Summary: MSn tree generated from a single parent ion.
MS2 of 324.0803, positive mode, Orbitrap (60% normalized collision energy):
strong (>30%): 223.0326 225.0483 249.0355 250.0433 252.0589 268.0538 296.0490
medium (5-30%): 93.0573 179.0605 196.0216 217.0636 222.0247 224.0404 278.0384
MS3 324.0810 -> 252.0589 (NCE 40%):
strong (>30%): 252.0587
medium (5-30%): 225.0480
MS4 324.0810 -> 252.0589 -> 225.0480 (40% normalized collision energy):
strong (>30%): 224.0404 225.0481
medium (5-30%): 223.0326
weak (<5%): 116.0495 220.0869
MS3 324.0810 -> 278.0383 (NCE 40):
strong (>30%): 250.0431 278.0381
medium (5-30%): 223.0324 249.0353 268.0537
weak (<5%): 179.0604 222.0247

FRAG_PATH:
C17H14N3O2S+ -(C3H4O2)-> C14H10N3S+ -(CHN)-> C13H9N2S+
C17H14N3O2S+ -(C2H6O)-> C15H8N3OS+
{"adduct": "[M+H]+", "formula": "C17H13N3O2S", "smiles": "CCOC(=O)c1sc2nccc3c2c1N=CN3c1ccccc1"}
